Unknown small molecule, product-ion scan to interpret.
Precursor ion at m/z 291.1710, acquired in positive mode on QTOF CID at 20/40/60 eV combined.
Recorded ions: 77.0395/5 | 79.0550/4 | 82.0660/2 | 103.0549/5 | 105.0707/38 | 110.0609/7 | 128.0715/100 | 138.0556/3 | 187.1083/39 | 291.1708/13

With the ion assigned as [M+H]+, the free molecule has mass 291.1710 - 1.0073 = 290.1637.
The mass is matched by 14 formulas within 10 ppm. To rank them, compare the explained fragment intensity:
C16H22N2O3 +2.3 ppm, 100%
C10H23N6O2P +5.9 ppm, 98%
C9H19FN8O2 +7.7 ppm, 98%
C13H23FN2O4 -1.6 ppm, 75%
Formula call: C16H22N2O3 | +2.3 ppm | RDBE 7
Sub-formulas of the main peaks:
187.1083 C8H15N2O3+, loss of C8H8
128.0715 C6H10NO2+, loss of C10H13NO
110.0609 C6H8NO+, loss of C10H15NO2
105.0707 C8H9+, loss of C8H14N2O3
77.0395 C6H5+, loss of C10H18N2O3; phenyl
Everything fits 1-{[methyl(1-phenylethyl)carbamoyl]methyl}pyrrolidine-3-carboxylic acid, C16H22N2O3, SMILES CC(c1ccccc1)N(C)C(=O)CN1CCC(C(=O)O)C1.
